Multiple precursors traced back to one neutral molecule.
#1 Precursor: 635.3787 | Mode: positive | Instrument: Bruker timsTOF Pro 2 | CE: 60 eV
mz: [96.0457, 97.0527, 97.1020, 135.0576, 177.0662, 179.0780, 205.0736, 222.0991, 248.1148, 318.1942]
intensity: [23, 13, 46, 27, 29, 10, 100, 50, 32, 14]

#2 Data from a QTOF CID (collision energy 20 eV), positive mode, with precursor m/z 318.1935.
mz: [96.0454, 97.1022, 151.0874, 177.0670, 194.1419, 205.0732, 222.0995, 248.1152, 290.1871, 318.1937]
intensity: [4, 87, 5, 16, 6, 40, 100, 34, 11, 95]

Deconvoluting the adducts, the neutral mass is 317.1857 from 635.3787 as [2M+H]+, 317.1862 from 318.1935 as [M+H]+.
formula: C16H23N5O2
fragments: from the [2M+H]+ precursor, 205.0736 C9H9N4O2+; 97.1020 C7H13+; 97.0527 C3H5N4+; 96.0457 C5H6NO+
smiles: Cc1cc(Cn2nnc(C(=O)N3C(C)CCC3(C)C)c2C)on1
